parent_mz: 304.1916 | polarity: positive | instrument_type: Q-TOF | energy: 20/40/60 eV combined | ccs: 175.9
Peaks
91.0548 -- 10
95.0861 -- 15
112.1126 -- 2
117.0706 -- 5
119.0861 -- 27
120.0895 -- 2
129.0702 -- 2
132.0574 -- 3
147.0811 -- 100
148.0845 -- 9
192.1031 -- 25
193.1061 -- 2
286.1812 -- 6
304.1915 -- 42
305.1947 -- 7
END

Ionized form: [M+H]+
State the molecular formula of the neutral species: C18H25NO3
Propose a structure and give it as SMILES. Cc1ccc2c(c1)CCC(C(=O)NC1CCCC(CO)C1)O2
